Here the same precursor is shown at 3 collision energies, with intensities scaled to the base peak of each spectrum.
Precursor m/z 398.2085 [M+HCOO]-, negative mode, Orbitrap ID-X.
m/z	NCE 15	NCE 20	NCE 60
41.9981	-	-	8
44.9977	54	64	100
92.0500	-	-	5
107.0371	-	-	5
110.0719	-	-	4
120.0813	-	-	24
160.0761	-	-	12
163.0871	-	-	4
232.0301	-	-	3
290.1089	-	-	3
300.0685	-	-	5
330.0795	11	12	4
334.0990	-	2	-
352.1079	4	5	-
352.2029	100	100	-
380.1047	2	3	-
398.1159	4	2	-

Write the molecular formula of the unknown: C21H27N3O2
Structure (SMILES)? COc1ccccc1N1CCC(CNC(=O)c2cc3c([nH]2)CCCC3)C1
